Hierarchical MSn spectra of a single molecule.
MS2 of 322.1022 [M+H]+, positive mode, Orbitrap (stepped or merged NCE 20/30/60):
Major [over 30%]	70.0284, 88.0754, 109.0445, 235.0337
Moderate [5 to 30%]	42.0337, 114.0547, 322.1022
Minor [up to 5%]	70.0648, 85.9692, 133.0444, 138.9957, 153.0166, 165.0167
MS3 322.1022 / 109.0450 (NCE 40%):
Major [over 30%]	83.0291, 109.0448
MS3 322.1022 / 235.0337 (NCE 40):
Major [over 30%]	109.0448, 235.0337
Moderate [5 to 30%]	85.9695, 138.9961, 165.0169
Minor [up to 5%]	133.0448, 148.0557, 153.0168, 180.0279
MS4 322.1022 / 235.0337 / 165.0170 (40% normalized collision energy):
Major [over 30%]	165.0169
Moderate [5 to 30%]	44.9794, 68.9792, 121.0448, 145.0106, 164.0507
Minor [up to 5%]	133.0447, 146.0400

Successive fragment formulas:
C15H17FN3O2S+, minus C8H11N3O2S gives C7H6F+
C15H17FN3O2S+, minus C4H9NO gives C11H8FN2OS+
{"formula": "C15H16FN3O2S", "smiles": "C1CN(C(=O)Nc2ncc(Cc3cccc(F)c3)s2)CCO1"}
